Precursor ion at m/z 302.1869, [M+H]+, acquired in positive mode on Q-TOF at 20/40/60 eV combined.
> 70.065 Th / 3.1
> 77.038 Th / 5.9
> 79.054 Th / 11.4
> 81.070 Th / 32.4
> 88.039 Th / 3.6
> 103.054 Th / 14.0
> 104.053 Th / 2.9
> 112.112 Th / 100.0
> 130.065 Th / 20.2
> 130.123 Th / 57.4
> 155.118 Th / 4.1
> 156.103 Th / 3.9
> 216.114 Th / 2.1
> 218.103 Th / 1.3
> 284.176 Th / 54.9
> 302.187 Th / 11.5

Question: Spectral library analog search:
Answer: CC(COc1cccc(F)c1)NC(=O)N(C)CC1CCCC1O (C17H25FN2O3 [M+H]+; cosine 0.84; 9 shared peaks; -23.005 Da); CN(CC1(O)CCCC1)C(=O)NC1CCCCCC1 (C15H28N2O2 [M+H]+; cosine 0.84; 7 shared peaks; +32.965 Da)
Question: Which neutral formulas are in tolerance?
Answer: C17H23N3O2 (+2.0 ppm), C15H28NO3P (-3.5 ppm), C16H28ClNO2 (-4.1 ppm), C11H25F2N3O4 (-5.6 ppm); 14 CHNOPSFCl formulas within 10 ppm
Question: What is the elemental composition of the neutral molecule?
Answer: C17H23N3O2
Question: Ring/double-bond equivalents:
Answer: 8
Question: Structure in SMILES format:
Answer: c1ccc(C#N)cc1C(C)NC(=O)N(C)CC1CCCC1O
Question: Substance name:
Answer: 1-[1-(3-cyanophenyl)ethyl]-3-[(2-hydroxycyclopentyl)methyl]-3-methylurea
